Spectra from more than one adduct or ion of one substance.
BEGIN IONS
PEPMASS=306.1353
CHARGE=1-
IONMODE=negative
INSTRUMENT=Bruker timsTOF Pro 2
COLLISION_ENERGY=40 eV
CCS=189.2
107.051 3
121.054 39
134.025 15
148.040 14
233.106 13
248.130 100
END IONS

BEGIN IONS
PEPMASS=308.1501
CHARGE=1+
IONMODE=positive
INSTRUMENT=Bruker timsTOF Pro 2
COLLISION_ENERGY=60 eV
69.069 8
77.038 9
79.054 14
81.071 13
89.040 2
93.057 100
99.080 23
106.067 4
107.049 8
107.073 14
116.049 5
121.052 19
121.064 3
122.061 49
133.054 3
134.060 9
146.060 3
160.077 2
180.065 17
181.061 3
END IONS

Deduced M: 307.1426 from 306.1353 as [M-H]-; 307.1428 from 308.1501 as [M+H]+.
formula	C16H21NO5
fragments	from the [M-H]- precursor, 248.130 C14H18NO3-, 233.106 C13H15NO3-, 148.040 C8H6NO2-, 134.025 C7H4NO2-, 121.054 C7H7NO-
smiles	Cc1cc(OCC(=O)O)ccc1NC(=O)C1(C)CCCOC1
name	2-[3-methyl-4-(3-methyloxane-3-amido)phenoxy]acetic acid
